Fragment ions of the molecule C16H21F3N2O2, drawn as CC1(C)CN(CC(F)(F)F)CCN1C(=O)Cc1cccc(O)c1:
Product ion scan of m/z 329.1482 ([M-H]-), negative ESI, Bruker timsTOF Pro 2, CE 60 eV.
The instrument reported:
77.040:0.05 [C6H5-];89.039:0.04 [C7H5-];105.034:0.05 [C7H5O-];106.043:1.00 [C7H6O-];107.050:0.68 [C7H7O-];119.051:0.03 [C8H7O-];133.030:0.70 [C8H5O2-]
CCS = 175.7
